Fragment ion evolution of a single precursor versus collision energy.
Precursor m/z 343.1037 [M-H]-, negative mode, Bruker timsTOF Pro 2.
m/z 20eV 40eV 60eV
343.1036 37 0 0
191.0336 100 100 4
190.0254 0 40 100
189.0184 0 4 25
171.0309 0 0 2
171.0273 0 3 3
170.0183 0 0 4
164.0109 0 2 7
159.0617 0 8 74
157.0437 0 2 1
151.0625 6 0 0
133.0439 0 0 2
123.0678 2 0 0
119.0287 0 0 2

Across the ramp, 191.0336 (C11H8FS-) is the base peak at the low end and 190.0254 (C11H7FS-) at the high end.
Write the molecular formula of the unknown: C17H17FN4OS
Give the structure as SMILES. Cc1sc(C(=O)NCc2nnc(C)n2C)cc1-c1ccc(F)cc1
